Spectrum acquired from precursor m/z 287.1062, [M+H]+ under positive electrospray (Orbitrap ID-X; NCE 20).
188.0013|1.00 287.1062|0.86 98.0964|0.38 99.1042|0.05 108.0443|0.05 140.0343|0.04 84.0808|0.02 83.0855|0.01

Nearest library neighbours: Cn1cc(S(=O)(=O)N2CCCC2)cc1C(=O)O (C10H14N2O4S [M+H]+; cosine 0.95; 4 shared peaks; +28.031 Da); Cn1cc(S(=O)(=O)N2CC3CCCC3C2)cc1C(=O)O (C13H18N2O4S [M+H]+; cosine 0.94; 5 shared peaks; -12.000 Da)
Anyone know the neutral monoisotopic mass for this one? 286.0987
Formulas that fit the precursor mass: C12H18N2O4S (+0.7 ppm), C10H20F2N2OS2 (+1.4 ppm), C10H20FO6P (+2.7 ppm), C9H19FN2O5S (-3.3 ppm); 20 CHNOPSFCl formulas within 5 ppm
State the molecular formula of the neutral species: C12H18N2O4S
Top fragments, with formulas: 188.0013 C6H6NO4S+, 108.0443 C6H6NO+, 99.1042 C6H13N+, 98.0964 C6H12N+
Functional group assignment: carboxylic acid; sulfonamide; piperidine
SMILES: Cn1cc(S(=O)(=O)N2CCCC(C)C2)cc1C(=O)O
Molecule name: 1-METHYL-4-[(3-METHYLPIPERIDIN-1-YL)SULFONYL]-1H-PYRROLE-2-CARBOXYLIC ACID
